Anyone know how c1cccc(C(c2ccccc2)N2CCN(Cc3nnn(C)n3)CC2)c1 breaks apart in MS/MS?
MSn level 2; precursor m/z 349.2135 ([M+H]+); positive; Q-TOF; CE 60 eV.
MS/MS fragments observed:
[128.0625  55, 141.0706  55, 151.0551  79, 152.0628  999, 165.0707  977, 167.0862  563]
